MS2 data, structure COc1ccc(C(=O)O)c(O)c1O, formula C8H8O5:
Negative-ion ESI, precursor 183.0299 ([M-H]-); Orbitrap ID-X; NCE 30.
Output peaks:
Large [>30%]:
124.0159 [C6H4O3-], 168.0056 [C7H4O5-]
Medium [5-30%]:
183.0290 [C8H7O5-]
